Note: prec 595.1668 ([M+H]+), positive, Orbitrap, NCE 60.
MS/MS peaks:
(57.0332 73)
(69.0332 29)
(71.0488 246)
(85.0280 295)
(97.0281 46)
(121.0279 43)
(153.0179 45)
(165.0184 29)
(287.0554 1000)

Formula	C27H30O15
Smiles	OC1C(OCC2OC(Oc3c(-c4ccc(O)cc4)oc4cc(O)cc(O)c4c3=O)C(O)C(O)C2O)OC(C)C(O)C1O
Name	Nicotiflorin
